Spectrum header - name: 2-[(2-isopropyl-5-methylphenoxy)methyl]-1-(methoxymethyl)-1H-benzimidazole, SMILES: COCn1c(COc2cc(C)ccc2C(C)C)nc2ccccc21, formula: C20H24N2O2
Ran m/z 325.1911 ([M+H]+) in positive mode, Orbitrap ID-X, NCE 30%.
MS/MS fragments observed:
131.0602 15 C8H7N2+
145.0758 31 C9H9N2+
146.0836 100 C9H10N2+
175.0865 10 C10H11N2O+
176.0944 16 C10H12N2O+
251.1176 6 C16H15N2O+
293.1648 11 C19H21N2O+
325.1909 12 C20H25N2O2+
